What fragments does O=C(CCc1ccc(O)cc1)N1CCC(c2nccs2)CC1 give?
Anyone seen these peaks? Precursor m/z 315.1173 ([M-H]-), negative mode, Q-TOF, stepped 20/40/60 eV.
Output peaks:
+++ (30-100%)	209.0755 [C10H13N2OS-] 315.1174 [C17H19N2O2S-]
++ (5-30%)	138.0384 [C7H8NS-] 167.0649 [C8H11N2S-]
+ (0-5%)	165.0491 [C8H9N2S-] 207.0597 [C10H11N2OS-]
CCS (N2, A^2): 172.1
